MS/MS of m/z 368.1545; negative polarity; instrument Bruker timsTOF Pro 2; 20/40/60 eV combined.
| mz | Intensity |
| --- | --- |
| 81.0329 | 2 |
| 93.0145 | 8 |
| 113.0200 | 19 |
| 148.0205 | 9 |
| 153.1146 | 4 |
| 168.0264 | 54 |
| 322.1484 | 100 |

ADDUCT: [M+HCOO]-
CANDIDATE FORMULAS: C10H25N7OS2 (+0.3 ppm), C15H19F2N5O (+1.6 ppm), C15H22FN5S (-5.3 ppm), C9H22ClN9O2 (-6.8 ppm), C15H24F3NOS (+10.0 ppm); 27 CHNOPSFCl formulas within 10 ppm
FORMULA: C15H19F2N5O
PRECURSOR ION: C16H20F2N5O3-
FRAGMENTS: 322.1484 C15H18F2N5O-; 168.0264 C8H4F2NO-; 153.1146 C7H13N4-; 148.0205 C8H3FNO-; 113.0200 C6H3F2-; 93.0145 C6H2F-
SMILES: CN(C)CCn1cc(NC(=O)NCc2cc(F)ccc2F)cn1
NAME: 1-[(2,5-difluorophenyl)methyl]-3-{1-[2-(dimethylamino)ethyl]-1H-pyrazol-4-yl}urea
